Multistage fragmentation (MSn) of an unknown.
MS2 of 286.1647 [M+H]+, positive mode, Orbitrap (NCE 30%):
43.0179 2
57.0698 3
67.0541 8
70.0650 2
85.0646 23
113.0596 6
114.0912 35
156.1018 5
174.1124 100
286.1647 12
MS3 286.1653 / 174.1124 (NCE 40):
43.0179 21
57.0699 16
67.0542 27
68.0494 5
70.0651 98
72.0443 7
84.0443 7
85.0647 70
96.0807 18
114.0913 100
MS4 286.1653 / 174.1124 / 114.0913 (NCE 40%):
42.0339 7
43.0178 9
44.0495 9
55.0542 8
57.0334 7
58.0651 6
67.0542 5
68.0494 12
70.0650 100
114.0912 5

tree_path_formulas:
C14H24NO5+, minus C6H8O2 gives C8H16NO3+, minus C2H4O2 gives C6H12NO+
Which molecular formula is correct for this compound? C14H23NO5
Identify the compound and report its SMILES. O=C(O)CCN(CC1CCCO1)C(=O)C1CCCOC1
